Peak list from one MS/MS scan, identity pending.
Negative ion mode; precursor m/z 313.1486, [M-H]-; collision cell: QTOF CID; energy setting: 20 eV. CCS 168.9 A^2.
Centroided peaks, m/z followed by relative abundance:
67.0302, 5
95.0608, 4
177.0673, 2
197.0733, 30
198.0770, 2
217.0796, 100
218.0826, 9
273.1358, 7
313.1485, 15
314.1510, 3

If [M-H]- is correct, the neutral compound is 313.1486 + 1.0073 = 314.1559 Da.
Taking C14H20F2N4O2 from the 33 candidates at 10 ppm (+1.4 ppm error, RDBE 6).
Taking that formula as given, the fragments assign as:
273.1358 C14H17N4O2-, loss of F2H2
217.0796 C9H11F2N2O2-, loss of C5H8N2
197.0733 C9H10FN2O2-, loss of C5H9FN2
95.0608 C5H7N2-, loss of C9H12F2N2O2
67.0302 C3H3N2-, loss of C11H16F2N2O2
Candidate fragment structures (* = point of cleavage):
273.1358 *C(*)CNC(=O)C1CCCCN1C(=O)c1ccnn1CC
217.0796 *C(=O)N1CCCCC1C(=O)NCC(F)F
95.0608 *c1ccnn1CC
67.0302 *c1ccnn1*
Top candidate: (2S)-N-(2,2-difluoroethyl)-1-(1-ethyl-1H-pyrazole-5-carbonyl)piperidine-2-carboxamide, C14H20F2N4O2, SMILES O=C(c1ccnn1CC)N1CCCCC1C(=O)NCC(F)F
